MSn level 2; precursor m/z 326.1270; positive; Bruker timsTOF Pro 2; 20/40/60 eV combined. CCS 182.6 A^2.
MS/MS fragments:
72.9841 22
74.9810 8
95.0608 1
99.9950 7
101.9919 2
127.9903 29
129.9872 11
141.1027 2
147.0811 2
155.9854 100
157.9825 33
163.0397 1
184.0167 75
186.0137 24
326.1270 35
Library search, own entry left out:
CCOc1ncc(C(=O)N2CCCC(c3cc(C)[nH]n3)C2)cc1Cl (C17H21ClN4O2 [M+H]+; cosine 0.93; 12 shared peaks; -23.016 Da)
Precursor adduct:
[M+H]+
Chemical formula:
C15H20ClN3O3
Give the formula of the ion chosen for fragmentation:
C15H21ClN3O3+
Assigned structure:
C1C2COCCN2CCN1C(=O)c1cnc(OCC)c(Cl)c1
What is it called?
3-chloro-2-ethoxy-5-{octahydropyrazino[2,1-c][1,4]oxazine-8-carbonyl}pyridine
